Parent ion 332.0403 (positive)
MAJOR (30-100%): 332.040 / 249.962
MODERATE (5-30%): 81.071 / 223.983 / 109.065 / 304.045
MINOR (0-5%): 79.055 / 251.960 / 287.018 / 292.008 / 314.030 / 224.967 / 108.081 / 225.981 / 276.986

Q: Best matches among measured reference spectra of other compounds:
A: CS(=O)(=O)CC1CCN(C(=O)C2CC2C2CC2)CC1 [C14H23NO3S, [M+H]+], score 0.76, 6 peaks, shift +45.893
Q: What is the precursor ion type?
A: [M+H]+
Q: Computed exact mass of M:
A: 331.0320
Q: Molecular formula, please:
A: C15H14BrN3O
Q: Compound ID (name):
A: N-(6-bromo-1,8-naphthyridin-2-yl)-1-methyl-3-methylidenecyclobutane-1-carboxamide
Q: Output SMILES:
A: C=C1CC(C)(C(=O)Nc2ccc3cc(Br)cnc3n2)C1
Q: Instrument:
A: Bruker timsTOF Pro 2
Q: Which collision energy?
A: 20 eV
Q: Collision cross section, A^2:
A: 170.1
